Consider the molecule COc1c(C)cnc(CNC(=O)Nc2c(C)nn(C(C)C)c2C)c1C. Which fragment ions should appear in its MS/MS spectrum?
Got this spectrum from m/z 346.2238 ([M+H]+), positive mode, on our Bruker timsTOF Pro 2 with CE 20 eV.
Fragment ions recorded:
{"msms": [[150.0919, 11, "C9H12NO+"], [154.1345, 9, "C8H16N3+"], [167.1186, 100, "C9H15N2O+"], [180.1137, 45, "C9H14N3O+"], [193.0980, 48, "C10H13N2O2+"], [346.2246, 29, "C18H28N5O2+"]]}
